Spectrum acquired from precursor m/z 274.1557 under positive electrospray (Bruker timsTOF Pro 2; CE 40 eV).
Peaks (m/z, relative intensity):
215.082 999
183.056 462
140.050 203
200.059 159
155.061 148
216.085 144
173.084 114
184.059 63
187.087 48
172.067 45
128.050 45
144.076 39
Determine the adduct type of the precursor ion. [M+H]+. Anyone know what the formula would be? C15H19N3O2. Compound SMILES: CCN(C)C(=O)NCc1cc(OC)nc2ccccc12. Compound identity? 3-ethyl-1-[(2-methoxyquinolin-4-yl)methyl]-3-methylurea.
